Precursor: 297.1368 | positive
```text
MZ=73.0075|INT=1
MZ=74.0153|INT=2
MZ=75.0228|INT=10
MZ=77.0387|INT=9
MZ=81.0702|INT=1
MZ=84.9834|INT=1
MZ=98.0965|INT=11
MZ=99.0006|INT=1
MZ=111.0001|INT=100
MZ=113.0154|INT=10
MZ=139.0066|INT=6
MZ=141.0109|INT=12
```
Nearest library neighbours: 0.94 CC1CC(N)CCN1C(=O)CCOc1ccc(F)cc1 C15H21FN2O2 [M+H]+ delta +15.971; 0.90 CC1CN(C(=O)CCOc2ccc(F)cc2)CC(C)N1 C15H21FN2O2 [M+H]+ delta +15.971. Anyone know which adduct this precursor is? [M+H]+. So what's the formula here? C15H21ClN2O2. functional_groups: amide, primary amine, benzene ring, piperidine, aryl chloride. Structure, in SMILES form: CC1CC(N)CCN1C(=O)CCOc1cccc(Cl)c1. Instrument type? Bruker timsTOF Pro 2. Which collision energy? 60 eV. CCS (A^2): 173.2.
